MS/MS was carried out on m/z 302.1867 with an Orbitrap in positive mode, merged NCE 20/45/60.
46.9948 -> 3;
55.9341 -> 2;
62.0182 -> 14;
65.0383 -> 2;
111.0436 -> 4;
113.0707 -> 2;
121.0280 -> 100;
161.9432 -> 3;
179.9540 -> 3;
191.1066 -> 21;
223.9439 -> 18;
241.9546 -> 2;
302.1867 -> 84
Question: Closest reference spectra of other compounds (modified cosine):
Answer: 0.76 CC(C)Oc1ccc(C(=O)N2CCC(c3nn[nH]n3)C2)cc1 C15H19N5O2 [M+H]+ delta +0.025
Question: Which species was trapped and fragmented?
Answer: [M+H]+
Question: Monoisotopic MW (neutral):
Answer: 301.1790
Question: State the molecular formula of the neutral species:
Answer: C17H23N3O2
Question: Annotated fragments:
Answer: 191.1066 C12H15O2+, 121.0280 C7H5O2+
Question: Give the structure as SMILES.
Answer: CCCCCOc1ccc(C(=O)Nc2cc(C)nn2C)cc1
